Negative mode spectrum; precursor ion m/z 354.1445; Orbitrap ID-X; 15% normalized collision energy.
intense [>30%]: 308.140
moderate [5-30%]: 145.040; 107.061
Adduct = [M+HCOO]-
Formula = C18H19N3O2
Smiles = c1(CCNC(=O)CC2Nc3ccccc3NC2=O)ccccc1
